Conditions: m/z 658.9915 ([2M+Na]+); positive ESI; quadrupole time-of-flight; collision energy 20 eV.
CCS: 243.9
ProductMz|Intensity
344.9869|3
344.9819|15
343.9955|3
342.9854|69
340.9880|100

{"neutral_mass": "317.9997", "formula": "C12H12Cl2N2O2S"}
